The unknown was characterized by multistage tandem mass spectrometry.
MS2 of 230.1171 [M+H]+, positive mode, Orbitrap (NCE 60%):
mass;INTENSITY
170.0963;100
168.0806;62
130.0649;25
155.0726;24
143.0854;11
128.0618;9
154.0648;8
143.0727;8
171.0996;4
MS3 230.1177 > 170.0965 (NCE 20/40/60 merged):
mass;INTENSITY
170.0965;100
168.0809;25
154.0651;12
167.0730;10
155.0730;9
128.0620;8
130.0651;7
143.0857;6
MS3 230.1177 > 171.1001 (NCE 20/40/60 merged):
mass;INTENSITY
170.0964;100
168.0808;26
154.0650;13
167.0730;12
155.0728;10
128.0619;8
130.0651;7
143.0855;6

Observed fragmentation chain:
C14H16NO2+ -(C2H4O2)-> C12H12N+
1. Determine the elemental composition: C14H15NO2
2. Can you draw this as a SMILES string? O=C(O)CC1CCCc2c1[nH]c1ccccc21
